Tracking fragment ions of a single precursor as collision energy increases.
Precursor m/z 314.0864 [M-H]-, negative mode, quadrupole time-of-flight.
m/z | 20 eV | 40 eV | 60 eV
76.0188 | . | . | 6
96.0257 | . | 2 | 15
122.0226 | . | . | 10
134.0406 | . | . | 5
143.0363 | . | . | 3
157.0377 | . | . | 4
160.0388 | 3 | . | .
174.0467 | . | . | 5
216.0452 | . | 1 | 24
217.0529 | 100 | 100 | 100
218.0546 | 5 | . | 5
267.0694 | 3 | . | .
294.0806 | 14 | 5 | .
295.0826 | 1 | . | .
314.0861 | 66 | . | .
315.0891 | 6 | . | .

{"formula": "C15H11F2N5O", "smiles": "O=C(Nc1nnc(Cc2ccc(F)cc2)[nH]1)c1ccncc1F"}
